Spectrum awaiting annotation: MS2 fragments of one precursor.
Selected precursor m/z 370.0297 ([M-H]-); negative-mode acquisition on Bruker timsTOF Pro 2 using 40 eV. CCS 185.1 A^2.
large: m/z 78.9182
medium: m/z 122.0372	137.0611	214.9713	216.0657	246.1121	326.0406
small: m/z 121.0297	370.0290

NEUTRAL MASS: 371.0368
PRECURSOR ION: C15H17BrNO5-
FRAGMENTS: 216.0657 C12H10NO3-, 214.9713 C8H8BrO2-, 78.9182 Br-
DIAGNOSTIC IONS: 78.9182 = bromide
FORMULA: C15H18BrNO5
RDBE: 7
GROUPS: carboxylic acid; amide; methoxy; benzene ring; aryl bromide
SMILES: COc1cc(C(=O)NC2(C(=O)O)CCCC2)cc(OC)c1Br
NAME: 1-(4-bromo-3,5-dimethoxybenzamido)cyclopentane-1-carboxylic acid
